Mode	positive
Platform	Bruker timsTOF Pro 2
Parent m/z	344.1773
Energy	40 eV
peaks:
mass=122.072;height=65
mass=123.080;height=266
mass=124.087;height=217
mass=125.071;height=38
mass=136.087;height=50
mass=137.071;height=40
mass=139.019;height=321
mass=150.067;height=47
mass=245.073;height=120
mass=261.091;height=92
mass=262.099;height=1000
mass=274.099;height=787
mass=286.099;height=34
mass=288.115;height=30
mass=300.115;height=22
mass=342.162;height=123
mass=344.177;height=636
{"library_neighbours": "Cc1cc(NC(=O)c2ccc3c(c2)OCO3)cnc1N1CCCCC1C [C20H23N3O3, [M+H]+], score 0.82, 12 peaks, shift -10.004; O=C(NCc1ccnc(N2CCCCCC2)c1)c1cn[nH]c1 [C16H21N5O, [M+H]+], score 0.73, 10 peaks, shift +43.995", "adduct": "[M+H]+", "candidate_formulas": "C19H22FN3O2 (+1.2 ppm), C11H29N5O3S2 (-3.4 ppm), C13H27ClFN3O4 (+7.6 ppm); 41 CHNOPSFCl formulas within 10 ppm", "formula": "C19H22FN3O2", "fragments": "286.099 C15H13FN3O2+, 274.099 C14H13FN3O2+, 262.099 C13H13FN3O2+, 245.073 C13H10FN2O2+, 139.019 C7H4FO2+, 137.071 C7H9N2O+, 136.087 C7H10N3+, 122.072 C6H8N3+", "smiles": "Cc1cc(NC(=O)c2ccc(O)cc2F)cnc1N1CCCCC1C"}
